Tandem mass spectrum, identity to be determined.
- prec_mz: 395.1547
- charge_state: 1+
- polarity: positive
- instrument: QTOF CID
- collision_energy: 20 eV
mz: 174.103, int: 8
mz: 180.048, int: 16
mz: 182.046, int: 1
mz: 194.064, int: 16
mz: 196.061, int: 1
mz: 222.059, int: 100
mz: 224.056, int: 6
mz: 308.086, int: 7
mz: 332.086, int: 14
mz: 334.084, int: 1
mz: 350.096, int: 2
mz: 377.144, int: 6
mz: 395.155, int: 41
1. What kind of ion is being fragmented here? [M+H]+
2. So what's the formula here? C21H22N4O2S
3. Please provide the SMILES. Cc1cn(-c2ccccc2)nc1NC(=O)c1ccccc1SCC(=O)N(C)C
